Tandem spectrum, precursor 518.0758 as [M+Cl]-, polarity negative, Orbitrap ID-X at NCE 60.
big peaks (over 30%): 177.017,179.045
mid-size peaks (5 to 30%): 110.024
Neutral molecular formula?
C24H19F2N3O4S
Fragmentation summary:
110.024 C5H4NO2-
Structure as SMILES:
O=C1c2c(O)c(=O)ccn2N(C2c3ccccc3SCc3c2ccc(F)c3F)C2COCCN12
What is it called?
Baloxavir
